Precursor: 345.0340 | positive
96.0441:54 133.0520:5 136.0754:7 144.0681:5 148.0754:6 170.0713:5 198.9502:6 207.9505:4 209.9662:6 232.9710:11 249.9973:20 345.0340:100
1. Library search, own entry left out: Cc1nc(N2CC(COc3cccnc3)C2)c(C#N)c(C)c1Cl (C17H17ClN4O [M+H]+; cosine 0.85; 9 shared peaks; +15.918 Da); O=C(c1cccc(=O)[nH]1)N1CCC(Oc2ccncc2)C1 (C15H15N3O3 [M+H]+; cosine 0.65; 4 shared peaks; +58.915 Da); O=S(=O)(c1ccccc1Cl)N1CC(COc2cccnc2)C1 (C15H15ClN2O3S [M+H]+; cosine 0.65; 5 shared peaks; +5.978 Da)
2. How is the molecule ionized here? [M+H]+
3. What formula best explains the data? C15H13BrN4O
4. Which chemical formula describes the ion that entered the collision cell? C15H14BrN4O+
5. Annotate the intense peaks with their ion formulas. 249.9973 C10H9BrN3+; 232.9710 C10H6BrN2+; 96.0441 C5H6NO+
6. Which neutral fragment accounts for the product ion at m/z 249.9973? C5H5NO
7. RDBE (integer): 11
8. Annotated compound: 5-bromo-2-{3-[(pyridin-3-yloxy)methyl]azetidin-1-yl}pyridine-3-carbonitrile
9. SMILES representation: N#Cc1cc(Br)cnc1N1CC(COc2cccnc2)C1
10. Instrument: Orbitrap ID-X
11. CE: merged NCE 20/45/60
